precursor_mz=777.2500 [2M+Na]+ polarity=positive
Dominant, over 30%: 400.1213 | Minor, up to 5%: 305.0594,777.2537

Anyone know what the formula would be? C20H19N5OS. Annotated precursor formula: C40H38N10NaO2S2+. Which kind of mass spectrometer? Bruker timsTOF Pro 2. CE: stepped 20/40/60 eV. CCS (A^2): 266.7.
